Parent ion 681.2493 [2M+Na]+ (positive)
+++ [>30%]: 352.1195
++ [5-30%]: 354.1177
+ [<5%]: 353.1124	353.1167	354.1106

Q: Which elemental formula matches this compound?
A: C15H23NO5S
Q: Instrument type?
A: Bruker timsTOF Pro 2
Q: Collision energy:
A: 40 eV
Q: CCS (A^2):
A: 254.3
